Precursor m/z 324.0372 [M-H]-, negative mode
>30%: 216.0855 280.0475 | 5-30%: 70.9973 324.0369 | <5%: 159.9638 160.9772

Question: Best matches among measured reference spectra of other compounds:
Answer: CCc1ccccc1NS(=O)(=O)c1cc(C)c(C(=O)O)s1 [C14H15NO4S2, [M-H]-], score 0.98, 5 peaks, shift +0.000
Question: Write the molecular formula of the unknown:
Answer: C14H15NO4S2
Question: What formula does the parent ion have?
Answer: C14H14NO4S2-
Question: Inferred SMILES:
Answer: O=S(=O)(Nc1ccc(C)cc1C)c1cc(C)c(C(=O)O)s1
Question: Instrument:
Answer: Bruker timsTOF Pro 2
Question: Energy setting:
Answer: 20 eV
Question: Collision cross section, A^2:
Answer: 171.9
